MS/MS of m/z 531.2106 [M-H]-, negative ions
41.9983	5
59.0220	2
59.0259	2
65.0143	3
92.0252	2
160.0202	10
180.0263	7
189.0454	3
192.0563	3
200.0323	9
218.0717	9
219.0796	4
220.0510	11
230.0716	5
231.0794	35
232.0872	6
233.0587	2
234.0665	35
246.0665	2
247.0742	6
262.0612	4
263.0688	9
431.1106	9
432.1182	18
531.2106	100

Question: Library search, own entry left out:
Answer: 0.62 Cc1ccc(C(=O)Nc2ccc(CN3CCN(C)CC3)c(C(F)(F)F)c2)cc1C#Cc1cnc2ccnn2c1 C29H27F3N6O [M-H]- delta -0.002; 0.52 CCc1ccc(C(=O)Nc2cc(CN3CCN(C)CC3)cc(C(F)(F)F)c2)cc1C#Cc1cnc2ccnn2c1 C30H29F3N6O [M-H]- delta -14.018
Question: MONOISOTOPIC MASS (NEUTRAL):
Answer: 532.2198
Question: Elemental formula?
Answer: C29H27F3N6O
Question: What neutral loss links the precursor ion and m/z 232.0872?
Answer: C14H16F3N3O
Question: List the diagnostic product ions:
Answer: 41.9983 = cyanate
Question: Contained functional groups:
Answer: amide, tertiary amine, benzene ring, pyridine, piperazine, pyrazole, trifluoromethyl
Question: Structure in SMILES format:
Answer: C(#Cc1cnc2[nH]ncc2c1)c1cc(C(=O)Nc2ccc(CN3CCN(C)CC3)c(C(F)(F)F)c2)ccc1C
Question: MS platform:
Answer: Orbitrap ID-X, MSn scans merged into one pseudo-MS2
Question: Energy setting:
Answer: NCE 20/40/45/60 merged
